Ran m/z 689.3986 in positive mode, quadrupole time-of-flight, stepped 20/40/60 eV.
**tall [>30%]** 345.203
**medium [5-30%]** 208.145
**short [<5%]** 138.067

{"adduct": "[2M+H]+", "neutral_mass": "344.1961", "formula": "C17H24N6O2", "smiles": "Cc1cc(C(=O)NC2CCCCC2Cc2nn(C)c(=O)n2C)cnn1"}
